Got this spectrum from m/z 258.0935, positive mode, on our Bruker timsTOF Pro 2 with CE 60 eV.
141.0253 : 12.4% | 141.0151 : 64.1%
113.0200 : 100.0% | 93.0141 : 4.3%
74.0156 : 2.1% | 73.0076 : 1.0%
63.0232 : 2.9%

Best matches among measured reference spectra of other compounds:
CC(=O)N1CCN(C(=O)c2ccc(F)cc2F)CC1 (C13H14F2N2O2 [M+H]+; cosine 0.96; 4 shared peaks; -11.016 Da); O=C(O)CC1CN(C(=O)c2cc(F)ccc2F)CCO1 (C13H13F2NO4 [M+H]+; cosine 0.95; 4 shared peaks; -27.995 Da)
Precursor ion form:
[M+H]+
Elemental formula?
C12H13F2NO3
Which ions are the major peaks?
141.0151 C7H3F2O+; 113.0200 C6H3F2+
Which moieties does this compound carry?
carboxylic acid; amide; benzene ring; aryl fluoride
Which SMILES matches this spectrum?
CC(C)C(NC(=O)c1c(F)cccc1F)C(=O)O
